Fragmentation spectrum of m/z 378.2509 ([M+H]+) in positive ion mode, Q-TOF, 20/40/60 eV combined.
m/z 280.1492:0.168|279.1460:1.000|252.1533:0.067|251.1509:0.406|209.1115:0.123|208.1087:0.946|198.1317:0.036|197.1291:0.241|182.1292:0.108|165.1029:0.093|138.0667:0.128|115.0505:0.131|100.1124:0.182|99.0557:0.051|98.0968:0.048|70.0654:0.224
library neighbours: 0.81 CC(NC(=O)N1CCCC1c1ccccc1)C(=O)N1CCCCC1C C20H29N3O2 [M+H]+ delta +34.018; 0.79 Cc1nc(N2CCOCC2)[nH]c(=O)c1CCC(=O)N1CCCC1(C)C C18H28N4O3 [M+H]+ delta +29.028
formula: C19H31N5O3
precursor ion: C19H32N5O3+
fragments: 279.1460 C13H19N4O3+, 251.1509 C12H19N4O2+, 208.1087 C10H14N3O2+
diagnostic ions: 70.0654 = pyrrolinium (proline/pyrrolidine immonium)
smiles: CC(NC(=O)N1CCCC1c1noc(C(C)C)n1)C(=O)N1CCCCC1C
